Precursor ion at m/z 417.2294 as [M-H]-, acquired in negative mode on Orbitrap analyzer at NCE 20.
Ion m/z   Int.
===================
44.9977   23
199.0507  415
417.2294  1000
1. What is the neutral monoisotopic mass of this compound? 418.2369
2. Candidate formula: C25H30N4O2
3. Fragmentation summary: 199.0507 C11H7N2O2-
4. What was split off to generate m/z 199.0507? C14H22N2
5. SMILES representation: c1cccc(CCCN2CCCN(C(=O)CCc3nc4ccccc4c(=O)[nH]3)CC2)c1
